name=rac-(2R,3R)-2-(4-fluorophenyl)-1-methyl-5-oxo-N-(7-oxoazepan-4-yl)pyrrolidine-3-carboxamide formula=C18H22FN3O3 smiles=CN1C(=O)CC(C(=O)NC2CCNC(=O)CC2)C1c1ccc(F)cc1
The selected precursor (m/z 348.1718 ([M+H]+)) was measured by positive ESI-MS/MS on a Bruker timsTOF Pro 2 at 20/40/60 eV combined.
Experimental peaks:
112.0759;0.09[C6H10NO+]  129.1027;0.11[C6H13N2O+]  135.0610;0.27[C9H8F+]  138.0720;0.38[C8H9FN+]  194.0982;0.42[C11H13FNO+]  220.0778;0.16[C12H11FNO2+]  331.1459;0.14[C18H20FN2O3+]  348.1725;1.00[C18H23FN3O3+]
Ion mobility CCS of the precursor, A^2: 177.5
